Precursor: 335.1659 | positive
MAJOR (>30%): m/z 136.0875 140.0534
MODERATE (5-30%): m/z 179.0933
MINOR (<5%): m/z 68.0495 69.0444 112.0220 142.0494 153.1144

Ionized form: [M+H]+
Formulas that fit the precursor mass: C15H28ClN2O2P (+2.8 ppm), C15H22N6OS (+3.1 ppm), C22H22O3 (+5.2 ppm), C12H18N10O2 (-8.4 ppm), C17H31ClS2 (+9.1 ppm); 42 CHNOPSFCl formulas within 10 ppm
Provide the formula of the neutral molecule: C15H22N6OS
Fragment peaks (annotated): 179.0933 C8H11N4O+; 140.0534 C7H10NS+; 136.0875 C7H10N3+
Proposed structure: CCC(NC(=O)NC1CCCn2nc(C)nc21)c1nc(C)cs1
Which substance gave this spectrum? 1-[1-(4-methyl-1,3-thiazol-2-yl)propyl]-3-{2-methyl-5H,6H,7H,8H-[1,2,4]triazolo[1,5-a]pyridin-8-yl}urea
MS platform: Bruker timsTOF Pro 2
Collision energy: 40 eV
CCS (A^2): 178.7
